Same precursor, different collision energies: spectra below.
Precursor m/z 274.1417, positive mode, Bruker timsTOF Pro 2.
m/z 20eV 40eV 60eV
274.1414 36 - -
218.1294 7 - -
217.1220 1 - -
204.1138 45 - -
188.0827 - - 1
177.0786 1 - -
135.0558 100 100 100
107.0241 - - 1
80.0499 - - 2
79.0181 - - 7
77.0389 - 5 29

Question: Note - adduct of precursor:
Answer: [M+H]+
Question: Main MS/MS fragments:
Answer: 204.1138 C11H14N3O+, 135.0558 C7H7N2O+
Question: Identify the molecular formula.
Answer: C12H15N7O
Question: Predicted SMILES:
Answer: O=C(c1cc2n(n1)CCC2)N1CCCC1c1nnn[nH]1
